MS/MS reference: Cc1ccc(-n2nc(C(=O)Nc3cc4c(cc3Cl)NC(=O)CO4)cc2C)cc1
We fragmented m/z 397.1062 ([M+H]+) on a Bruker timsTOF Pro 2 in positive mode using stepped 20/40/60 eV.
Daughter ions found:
199.0876,1000 / 156.0690,158 <C10H8N2+> / 155.0611,77 <C10H7N2+> / 130.0658,24 / 103.0549,24 / 397.1064,22 <C20H18ClN4O3+>
Collision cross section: 201.8
